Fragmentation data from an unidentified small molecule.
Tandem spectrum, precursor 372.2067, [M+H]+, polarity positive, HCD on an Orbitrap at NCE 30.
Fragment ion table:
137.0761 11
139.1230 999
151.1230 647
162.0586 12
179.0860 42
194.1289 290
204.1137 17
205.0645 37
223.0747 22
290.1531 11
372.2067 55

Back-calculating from [M+H]+, 372.2067 - 1.0073 yields a neutral mass of 371.1994 Da.
Accurate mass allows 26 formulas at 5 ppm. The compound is C16H29N5O3S (+0.8 ppm, 5 rings plus double bonds).
Formulas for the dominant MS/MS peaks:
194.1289 C10H16N3O+, loss of C6H14N2O2S
151.1230 C9H15N2+, loss of C7H15N3O3S
139.1230 C8H15N2+, loss of C8H15N3O3S
Putative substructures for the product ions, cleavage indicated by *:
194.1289 *C(=O)NCc1c(CC)nn(C)c1CC
151.1230 *Cc1c(CC)nn(C)c1CC
139.1230 *c1c(CC)nn(C)c1CC
The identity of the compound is n1(C)nc(CC)c(CNC(=O)N2CCC(CS(N)(=O)=O)CC2)c1CC, formula C16H29N5O3S.
